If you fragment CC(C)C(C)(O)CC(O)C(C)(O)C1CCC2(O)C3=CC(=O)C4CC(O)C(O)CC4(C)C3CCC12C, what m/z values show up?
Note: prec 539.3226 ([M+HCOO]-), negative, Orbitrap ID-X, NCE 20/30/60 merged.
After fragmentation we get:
<mz_array>44.998 85.029 87.045 319.190 493.315 539.322</mz_array>
<intensity_array>16 6 100 23 33 9</intensity_array>
